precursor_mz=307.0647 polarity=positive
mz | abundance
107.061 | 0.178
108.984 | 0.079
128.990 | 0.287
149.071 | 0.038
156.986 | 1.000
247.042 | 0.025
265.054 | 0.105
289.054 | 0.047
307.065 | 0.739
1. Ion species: [M+H]+
2. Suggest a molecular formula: C15H12ClFN2O2
3. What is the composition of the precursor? C15H13ClFN2O2+
4. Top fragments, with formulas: 265.054 C13H11ClFN2O+, 156.986 C7H3ClFO+, 128.990 C6H3ClF+, 108.984 C6H2Cl+, 107.061 C6H7N2+
5. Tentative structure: CC(=O)Nc1ccc(NC(=O)c2c(F)cccc2Cl)cc1
6. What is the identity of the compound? 2-chloro-N-(4-acetamidophenyl)-6-fluorobenzamide
7. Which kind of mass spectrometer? Bruker timsTOF Pro 2
8. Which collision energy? stepped 20/40/60 eV
9. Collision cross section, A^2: 171.1
